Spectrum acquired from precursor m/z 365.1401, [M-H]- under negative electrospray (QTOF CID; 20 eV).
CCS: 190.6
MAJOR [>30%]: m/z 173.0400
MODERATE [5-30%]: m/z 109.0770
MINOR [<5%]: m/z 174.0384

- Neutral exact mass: 366.1474
- Give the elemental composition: C15H22N6O3S
- List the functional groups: lactam, sulfonamide, imidazole, pyrazole
- Best-matching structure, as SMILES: CC(C)c1nc(S(=O)(=O)NC2CCCN(c3ccnn3C)C2=O)c[nH]1
